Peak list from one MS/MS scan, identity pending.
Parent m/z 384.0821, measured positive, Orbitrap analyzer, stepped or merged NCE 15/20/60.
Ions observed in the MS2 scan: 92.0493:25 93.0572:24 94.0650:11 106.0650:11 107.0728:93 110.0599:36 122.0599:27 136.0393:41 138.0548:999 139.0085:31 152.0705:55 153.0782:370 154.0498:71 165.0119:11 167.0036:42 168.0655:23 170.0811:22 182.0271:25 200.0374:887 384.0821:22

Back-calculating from [M+H]+, 384.0821 - 1.0073 yields a neutral mass of 383.0748 Da.
Of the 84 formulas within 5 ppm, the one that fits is C16H15F2N3O4S (-0.8 ppm, RDBE 10).
Fragment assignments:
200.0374 C8H10NO3S+, loss of C8H6F2N2O
167.0036 C7H5NO2S+, loss of C9H11F2N2O2
153.0782 C8H11NO2+, loss of C8H5F2N2O2S
152.0705 C8H10NO2+, loss of C8H6F2N2O2S
139.0085 C6H5NOS+, loss of C10H11F2N2O3
138.0548 C7H8NO2+, loss of C9H8F2N2O2S
136.0393 C7H6NO2+, loss of C9H10F2N2O2S
110.0599 C6H8NO+, loss of C10H8F2N2O3S
107.0728 C7H9N+, loss of C9H7F2N2O4S
Fragmentation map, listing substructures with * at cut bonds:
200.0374 *[S+]([O-])Cc1nccc(OC)c1OC
153.0782 *Cc1nccc(OC)c1OC
152.0705 *Cc1nccc(OC)c1OC
138.0548 *c1nccc(OC)c1OC
Class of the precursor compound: Organoheterocyclic compounds > Benzimidazoles > Sulfinylbenzimidazoles
Assigned: pantoprazole / C16H15F2N3O4S / COc1ccnc(C[S+]([O-])c2nc3ccc(OC(F)F)cc3[nH]2)c1OC
